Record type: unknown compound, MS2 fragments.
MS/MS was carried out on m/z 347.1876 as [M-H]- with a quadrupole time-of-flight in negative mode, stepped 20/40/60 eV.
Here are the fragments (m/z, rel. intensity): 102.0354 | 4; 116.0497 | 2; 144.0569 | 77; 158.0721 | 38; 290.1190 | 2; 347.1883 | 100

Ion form [M-H]-; neutral M computed as 347.1876 + 1.0073 = 348.1949.
32 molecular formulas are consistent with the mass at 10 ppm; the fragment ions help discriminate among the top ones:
C21H24N4O -0.4 ppm, 100%
C18H25FN4O2 -3.7 ppm, 98%
C14H21FN10 +4.0 ppm, 100%
The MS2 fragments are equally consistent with C21H24N4O and with C14H21FN10; C21H24N4O is the formula (-0.4 ppm, RDBE 12).
Proposed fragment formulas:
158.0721 C9H8N3-, loss of C12H15NO
144.0569 C8H6N3-, loss of C13H17NO
102.0354 C7H4N-, loss of C14H19N3O
Give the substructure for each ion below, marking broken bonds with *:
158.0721 *Cn1cnc(-c2ccccc2)n1
144.0569 *n1cnc(-c2ccccc2)n1
102.0354 *NC(*)c1ccccc1
Hit: N-(2,2-dimethyl-1-phenylpropyl)-2-(3-phenyl-1H-1,2,4-triazol-1-yl)acetamide, C21H24N4O, CC(C)(C)C(NC(=O)Cn1cnc(-c2ccccc2)n1)c1ccccc1
